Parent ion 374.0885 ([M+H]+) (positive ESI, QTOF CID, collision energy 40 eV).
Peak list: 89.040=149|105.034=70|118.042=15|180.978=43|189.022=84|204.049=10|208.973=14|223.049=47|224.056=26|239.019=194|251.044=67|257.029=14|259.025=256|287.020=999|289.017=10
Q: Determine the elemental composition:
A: C16H15ClF3N3O2
Q: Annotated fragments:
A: 287.020 C12H7ClF3N2O+; 259.025 C11H7ClF3N2+; 223.049 C11H6F3N2+
Q: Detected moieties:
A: amide, alcohol, benzene ring, pyrazole, trifluoromethyl, aryl chloride
Q: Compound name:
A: 4-{[4-chloro-3-(trifluoromethyl)-1H-pyrazol-1-yl]methyl}-N-[1-(hydroxymethyl)cyclopropyl]benzamide
Q: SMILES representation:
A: O=C(NC1(CO)CC1)c1ccc(Cn2cc(Cl)c(C(F)(F)F)n2)cc1
